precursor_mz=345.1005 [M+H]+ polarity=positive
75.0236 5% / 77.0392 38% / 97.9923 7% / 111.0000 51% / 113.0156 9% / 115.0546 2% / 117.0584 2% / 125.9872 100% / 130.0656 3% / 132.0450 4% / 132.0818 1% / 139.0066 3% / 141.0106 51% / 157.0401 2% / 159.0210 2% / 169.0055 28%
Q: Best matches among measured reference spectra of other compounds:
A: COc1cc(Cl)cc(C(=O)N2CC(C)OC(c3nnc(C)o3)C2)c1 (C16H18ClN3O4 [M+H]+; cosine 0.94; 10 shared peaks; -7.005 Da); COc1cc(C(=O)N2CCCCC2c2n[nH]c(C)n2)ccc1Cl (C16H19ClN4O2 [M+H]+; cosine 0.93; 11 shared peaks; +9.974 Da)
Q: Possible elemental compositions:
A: C18H17ClN2O3 (+1.3 ppm), C14H18FN2O5P (-1.5 ppm), C11H22ClN2O6P (+8.2 ppm); 92 CHNOPSFCl formulas within 10 ppm
Q: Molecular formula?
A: C18H17ClN2O3
Q: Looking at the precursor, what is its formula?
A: C18H18ClN2O3+
Q: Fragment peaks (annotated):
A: 169.0055 C8H6ClO2+; 141.0106 C7H6ClO+; 125.9872 C6H3ClO+; 113.0156 C6H6Cl+; 111.0000 C6H4Cl+; 97.9923 C5H3Cl+; 77.0392 C6H5+; 75.0236 C6H3+
Q: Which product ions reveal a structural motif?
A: 77.0392 = phenyl
Q: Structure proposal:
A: COc1cc(Cl)cc(C(=O)N2CCCc3c(C(N)=O)cccc32)c1
Q: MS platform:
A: Bruker timsTOF Pro 2
Q: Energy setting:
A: 60 eV
Q: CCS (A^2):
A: 180.1
